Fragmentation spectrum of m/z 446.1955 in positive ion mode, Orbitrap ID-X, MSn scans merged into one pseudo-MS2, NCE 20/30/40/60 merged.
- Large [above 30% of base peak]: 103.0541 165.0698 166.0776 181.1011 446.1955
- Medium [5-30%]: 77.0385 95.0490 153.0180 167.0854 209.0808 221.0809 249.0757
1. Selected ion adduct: [M+H]+
2. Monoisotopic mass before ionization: 445.1889
3. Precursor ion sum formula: C27H28NO5+
4. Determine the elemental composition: C27H27NO5
5. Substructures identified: amide; ketone; phenol; benzene ring
6. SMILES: CC1(C)CC(=O)c2c(O)cc(OCC(=O)NCC(c3ccccc3)c3ccccc3)cc2O1
7. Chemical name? N-(2,2-diphenylethyl)-2-[(5-hydroxy-2,2-dimethyl-4-oxo-3,4-dihydro-2H-chromen-7-yl)oxy]acetamide
